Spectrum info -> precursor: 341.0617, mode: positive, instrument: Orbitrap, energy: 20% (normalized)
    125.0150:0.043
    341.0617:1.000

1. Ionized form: [M+H]+
2. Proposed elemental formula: C17H13ClN4S
3. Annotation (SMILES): c12ccccc1n(Cc1ccccc1Cl)c1nc(=S)n(C)nc21
